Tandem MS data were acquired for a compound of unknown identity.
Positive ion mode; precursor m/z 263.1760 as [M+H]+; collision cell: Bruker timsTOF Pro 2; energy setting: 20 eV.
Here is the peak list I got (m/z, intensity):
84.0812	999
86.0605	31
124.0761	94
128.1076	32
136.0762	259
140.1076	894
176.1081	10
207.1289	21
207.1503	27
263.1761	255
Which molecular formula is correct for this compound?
C15H22N2O2
Deduced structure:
CCC(=O)N1CCC(Nc2cccc(OC)c2)CC1
